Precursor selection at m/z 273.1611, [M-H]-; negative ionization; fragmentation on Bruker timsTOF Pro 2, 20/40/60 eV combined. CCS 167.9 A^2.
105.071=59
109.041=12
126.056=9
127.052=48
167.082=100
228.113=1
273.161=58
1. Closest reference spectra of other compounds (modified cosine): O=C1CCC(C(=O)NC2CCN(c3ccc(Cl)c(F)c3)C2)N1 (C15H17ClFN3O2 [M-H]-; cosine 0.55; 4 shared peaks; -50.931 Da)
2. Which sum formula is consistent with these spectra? C16H22N2O2
3. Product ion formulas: 167.082 C8H11N2O2-; 127.052 C5H7N2O2-; 105.071 C8H9-
4. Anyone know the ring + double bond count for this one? 7
5. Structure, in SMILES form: Cc1ccccc1CC(C)(C)NC(=O)C1CCC(=O)N1
